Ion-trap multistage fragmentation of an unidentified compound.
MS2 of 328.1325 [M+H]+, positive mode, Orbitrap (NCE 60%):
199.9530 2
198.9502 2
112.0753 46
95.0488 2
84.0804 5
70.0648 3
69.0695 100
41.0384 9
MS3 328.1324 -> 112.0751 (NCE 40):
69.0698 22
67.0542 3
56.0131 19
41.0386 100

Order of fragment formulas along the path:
C14H22N3O4S+ -(C8H12N2O3S)-> C6H10NO+
Neutral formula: C14H21N3O4S. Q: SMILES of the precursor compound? CN(C)S(=O)(=O)Nc1cccc(OC(=O)N2CCCCC2)c1.
